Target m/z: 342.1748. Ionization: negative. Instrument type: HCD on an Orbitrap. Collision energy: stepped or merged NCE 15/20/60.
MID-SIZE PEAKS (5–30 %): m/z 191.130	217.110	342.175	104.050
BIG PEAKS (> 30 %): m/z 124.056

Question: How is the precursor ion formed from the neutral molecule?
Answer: [M-H]-
Question: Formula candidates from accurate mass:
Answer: C10H29N7O2S2 (-1.0 ppm), C10H24ClF2N9 (+2.8 ppm), C12H30ClN5O2S (+3.5 ppm), C18H22FN5O (+3.6 ppm), C19H31Cl2N (-3.7 ppm); 18 CHNOPSFCl formulas within 5 ppm
Question: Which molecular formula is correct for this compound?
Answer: C18H22FN5O
Question: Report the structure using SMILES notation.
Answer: Cc1ccc(NC(=O)Nc2c(C)nc(N3CCCC3)nc2C)cc1F
